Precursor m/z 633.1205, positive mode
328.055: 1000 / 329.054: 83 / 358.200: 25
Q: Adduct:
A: [2M+Na]+
Q: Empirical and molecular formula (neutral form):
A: C14H15N3OS2
Q: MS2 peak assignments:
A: 328.055 C14H15N3NaOS2+
Q: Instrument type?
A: Bruker timsTOF Pro 2
Q: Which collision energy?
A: stepped 20/40/60 eV
Q: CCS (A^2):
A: 238.5
